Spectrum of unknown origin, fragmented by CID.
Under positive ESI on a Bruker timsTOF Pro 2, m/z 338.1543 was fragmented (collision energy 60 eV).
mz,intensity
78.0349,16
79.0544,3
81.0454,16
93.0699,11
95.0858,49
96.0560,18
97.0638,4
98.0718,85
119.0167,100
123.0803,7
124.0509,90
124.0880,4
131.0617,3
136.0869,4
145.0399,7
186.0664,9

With [M+H]+ as the ion type, we get M = 338.1543 - 1.0073 = 337.1470.
Elemental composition C16H23N3O3S (+3.0 ppm, RDBE 7), picked from 46 formulas within 10 ppm.
Breaking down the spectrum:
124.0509 C5H6N3O+, loss of C11H18O2S
119.0167 C4H7O2S+, loss of C12H17N3O
98.0718 C4H8N3+, loss of C12H16O3S
96.0560 C4H6N3+, loss of C12H18O3S
95.0858 C7H11+, loss of C9H13N3O3S
81.0454 C4H5N2+, loss of C12H19NO3S
78.0349 C5H4N+, loss of C11H20N2O3S
Observed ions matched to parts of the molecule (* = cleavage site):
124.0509 *C(=O)Nc1cc(C)nn1*
119.0167 *C1CCS(=O)(=O)C1
98.0718 *Nc1cc(C)nn1*
96.0560 *Nc1cc(C)nn1*
Structure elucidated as Cc1cc(NC(=O)CC2=CCCCC2)n(C2CCS(=O)(=O)C2)n1; its formula is C16H23N3O3S.
